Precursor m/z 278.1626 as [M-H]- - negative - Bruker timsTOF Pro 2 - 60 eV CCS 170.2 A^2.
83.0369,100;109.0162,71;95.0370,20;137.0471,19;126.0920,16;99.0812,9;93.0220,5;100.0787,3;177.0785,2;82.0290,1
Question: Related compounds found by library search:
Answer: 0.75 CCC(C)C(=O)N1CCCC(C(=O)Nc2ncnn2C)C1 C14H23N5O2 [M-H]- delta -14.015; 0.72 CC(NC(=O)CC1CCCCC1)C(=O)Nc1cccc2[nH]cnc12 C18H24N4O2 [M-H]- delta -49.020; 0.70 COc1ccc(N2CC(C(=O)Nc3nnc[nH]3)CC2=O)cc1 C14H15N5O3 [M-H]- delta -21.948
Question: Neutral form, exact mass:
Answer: 279.1695
Question: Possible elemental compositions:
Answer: C13H21N5O2 (+1.3 ppm), C10H22FN5O3 (-2.8 ppm), C12H26ClN3O2 (-5.3 ppm); 7 CHNOPSFCl formulas within 10 ppm
Question: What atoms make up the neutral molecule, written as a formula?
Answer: C13H21N5O2
Question: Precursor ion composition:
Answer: C13H20N5O2-
Question: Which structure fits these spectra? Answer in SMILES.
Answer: CC(C)(C)C(=O)N1CCCC(C(=O)Nc2nnc[nH]2)C1
Question: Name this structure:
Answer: 1-(2,2-dimethylpropanoyl)-N-(4H-1,2,4-triazol-3-yl)piperidine-3-carboxamide
